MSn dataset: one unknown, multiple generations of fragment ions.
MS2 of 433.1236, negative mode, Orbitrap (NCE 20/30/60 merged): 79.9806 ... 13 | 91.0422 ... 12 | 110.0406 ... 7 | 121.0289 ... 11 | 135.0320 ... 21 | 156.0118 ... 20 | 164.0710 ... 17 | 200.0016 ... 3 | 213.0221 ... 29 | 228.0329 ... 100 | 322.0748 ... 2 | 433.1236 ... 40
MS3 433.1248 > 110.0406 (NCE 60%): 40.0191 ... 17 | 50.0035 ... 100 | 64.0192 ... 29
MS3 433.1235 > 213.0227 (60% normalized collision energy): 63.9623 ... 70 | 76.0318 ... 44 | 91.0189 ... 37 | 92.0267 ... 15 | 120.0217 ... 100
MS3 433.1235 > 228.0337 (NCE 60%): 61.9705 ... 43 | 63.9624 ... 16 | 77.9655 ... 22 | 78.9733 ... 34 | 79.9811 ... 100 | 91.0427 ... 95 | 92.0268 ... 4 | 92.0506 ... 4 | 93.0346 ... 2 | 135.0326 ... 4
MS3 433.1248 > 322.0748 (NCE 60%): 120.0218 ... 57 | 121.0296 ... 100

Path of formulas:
C21H22FN2O5S- -(C15H17NO5S)-> C6H5FN-
C21H22FN2O5S- -(C12H13FN2O)-> C9H9O4S-
C21H22FN2O5S- -(C12H12FNO)-> C9H10NO4S-
C21H22FN2O5S- -(C6H6FN)-> C15H16NO5S-
adduct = [M-H]-
formula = C21H23FN2O5S
smiles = CCOC(=O)c1cccc(S(=O)(=O)N2CCC(C(=O)Nc3ccc(F)cc3)CC2)c1
